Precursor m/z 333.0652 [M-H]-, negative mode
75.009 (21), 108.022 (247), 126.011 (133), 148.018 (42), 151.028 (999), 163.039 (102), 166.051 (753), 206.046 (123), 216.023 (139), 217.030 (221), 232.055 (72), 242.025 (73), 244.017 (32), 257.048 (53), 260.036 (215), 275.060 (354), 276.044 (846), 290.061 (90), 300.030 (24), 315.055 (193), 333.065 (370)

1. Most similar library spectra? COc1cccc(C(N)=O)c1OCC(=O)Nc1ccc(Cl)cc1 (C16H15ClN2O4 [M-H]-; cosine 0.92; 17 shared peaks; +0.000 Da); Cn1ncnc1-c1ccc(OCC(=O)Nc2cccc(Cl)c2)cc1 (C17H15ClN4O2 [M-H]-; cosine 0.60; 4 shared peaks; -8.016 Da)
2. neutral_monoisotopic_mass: 334.0720
3. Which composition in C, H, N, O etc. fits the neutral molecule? C16H15ClN2O4
4. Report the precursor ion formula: C16H14ClN2O4-
5. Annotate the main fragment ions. 315.055 C16H12ClN2O3-, 276.044 C14H11ClNO3-, 275.060 C14H12ClN2O2-, 166.051 C8H8NO3-, 126.011 C6H5ClN-
6. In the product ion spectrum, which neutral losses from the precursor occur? H2O (water) to 315.055
7. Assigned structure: COc1cccc(C(N)=O)c1OCC(=O)Nc1cccc(Cl)c1
8. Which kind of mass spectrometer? Bruker timsTOF Pro 2
9. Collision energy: 20/40/60 eV combined
10. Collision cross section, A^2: 177.1
